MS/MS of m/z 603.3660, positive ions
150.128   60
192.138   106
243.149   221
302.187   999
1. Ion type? [2M+H]+
2. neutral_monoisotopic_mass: 301.1790
3. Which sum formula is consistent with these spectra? C17H23N3O2
4. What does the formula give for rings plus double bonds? 8
5. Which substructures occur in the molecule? amide
6. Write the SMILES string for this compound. CC(=O)NC12CC3CC(C1)CC(c1nc(C4CC4)no1)(C3)C2
7. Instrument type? Bruker timsTOF Pro 2
8. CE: 20/40/60 eV combined
9. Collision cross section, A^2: 239.3
